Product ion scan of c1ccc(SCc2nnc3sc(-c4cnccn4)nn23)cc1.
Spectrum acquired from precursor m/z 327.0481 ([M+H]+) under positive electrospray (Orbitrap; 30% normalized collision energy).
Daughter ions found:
strong (>30%): 217.0291 83.9900
medium (5-30%): 327.0487 218.0371
